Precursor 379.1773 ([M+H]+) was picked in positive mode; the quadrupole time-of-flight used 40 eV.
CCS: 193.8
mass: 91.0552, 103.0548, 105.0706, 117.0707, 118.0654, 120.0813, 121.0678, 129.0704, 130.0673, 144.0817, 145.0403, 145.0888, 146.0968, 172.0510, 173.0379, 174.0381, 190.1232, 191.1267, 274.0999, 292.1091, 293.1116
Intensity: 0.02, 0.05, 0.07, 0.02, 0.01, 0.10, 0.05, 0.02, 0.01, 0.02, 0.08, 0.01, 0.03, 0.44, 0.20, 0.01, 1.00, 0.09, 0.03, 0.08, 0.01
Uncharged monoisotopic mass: 378.1692
Parent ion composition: C21H23N4O3+
Main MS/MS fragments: 292.1091 C17H14N3O2+; 274.0999 C17H12N3O+; 190.1232 C12H16NO+; 172.0510 C9H6N3O+; 145.0403 C8H5N2O+; 120.0813 C8H10N+; 105.0706 C8H9+; 103.0548 C8H7+
How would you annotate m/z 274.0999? C17H12N3O+
Which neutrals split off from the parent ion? C4H9NO (morpholine) to 292.1091
Which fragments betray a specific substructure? 91.0552 = benzyl/tropylium
Formula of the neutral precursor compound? C21H22N4O3
Ring/double-bond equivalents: 13
Substructure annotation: amide; tertiary amine; benzene ring; morpholine
Predicted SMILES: O=C(NC(CN1CCOCC1)c1ccccc1)c1n[nH]c2ccccc2c1=O
